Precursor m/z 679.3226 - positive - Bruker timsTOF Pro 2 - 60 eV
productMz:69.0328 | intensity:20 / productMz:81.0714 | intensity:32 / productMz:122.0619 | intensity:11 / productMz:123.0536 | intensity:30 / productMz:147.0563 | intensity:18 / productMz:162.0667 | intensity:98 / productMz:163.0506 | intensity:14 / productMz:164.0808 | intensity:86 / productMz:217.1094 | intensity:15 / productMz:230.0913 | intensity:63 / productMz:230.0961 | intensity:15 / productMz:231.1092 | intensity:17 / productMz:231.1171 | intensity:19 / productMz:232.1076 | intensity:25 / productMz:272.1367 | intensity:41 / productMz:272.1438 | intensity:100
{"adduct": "[2M+H]+", "neutral_mass": "339.1583", "formula": "C19H21N3O3", "fragments": "232.1076 C12H14N3O2+, 230.0913 C12H12N3O2+, 164.0808 C8H10N3O+, 162.0667 C8H8N3O+, 147.0563 C8H7N2O+, 123.0536 C6H7N2O+, 81.0714 C6H9+, 69.0328 C4H5O+", "rdbe": "11", "smiles": "O=C(Nc1ccc(OCc2noc(C3CC3)n2)cc1)C1CC=CCC1"}
